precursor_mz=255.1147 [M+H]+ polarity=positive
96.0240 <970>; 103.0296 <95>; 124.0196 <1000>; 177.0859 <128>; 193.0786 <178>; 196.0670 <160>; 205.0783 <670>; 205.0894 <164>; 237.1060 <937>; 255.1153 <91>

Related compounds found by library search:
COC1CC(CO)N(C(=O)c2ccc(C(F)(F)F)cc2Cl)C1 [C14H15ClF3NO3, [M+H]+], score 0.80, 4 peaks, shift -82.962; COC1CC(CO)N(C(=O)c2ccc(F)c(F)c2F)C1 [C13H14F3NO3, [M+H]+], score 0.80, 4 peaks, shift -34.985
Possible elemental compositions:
C12H15FN2O3 (+3.0 ppm), C9H20Cl2N4 (+3.6 ppm), C10H12F2N6 (-6.8 ppm); 18 CHNOPSFCl formulas within 10 ppm
Neutral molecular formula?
C12H15FN2O3
Fragment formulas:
237.1060 C12H14FN2O2+; 205.0783 C11H10FN2O+; 193.0786 C10H10FN2O+; 124.0196 C6H3FNO+; 96.0240 C5H3FN+
What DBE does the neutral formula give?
6
Structural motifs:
amide, alcohol, methoxy, pyridine, pyrrolidine, aryl fluoride
What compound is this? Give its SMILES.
COC1CC(CO)N(C(=O)c2ccncc2F)C1
Instrument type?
Bruker timsTOF Pro 2
Energy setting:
stepped 20/40/60 eV
